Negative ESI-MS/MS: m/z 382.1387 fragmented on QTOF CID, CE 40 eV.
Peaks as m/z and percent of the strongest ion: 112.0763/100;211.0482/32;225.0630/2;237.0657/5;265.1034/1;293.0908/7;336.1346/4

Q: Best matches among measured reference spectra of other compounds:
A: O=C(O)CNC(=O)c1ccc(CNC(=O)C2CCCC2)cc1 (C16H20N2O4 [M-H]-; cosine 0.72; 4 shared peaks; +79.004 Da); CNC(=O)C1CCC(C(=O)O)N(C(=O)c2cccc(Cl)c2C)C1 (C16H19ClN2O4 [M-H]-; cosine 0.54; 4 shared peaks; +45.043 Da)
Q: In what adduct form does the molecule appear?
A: [M+HCOO]-
Q: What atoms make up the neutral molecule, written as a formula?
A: C17H18F3N3O
Q: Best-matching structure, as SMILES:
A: CNC(=O)C1(C)CCN(c2ccnc3cc(C(F)(F)F)ccc23)C1
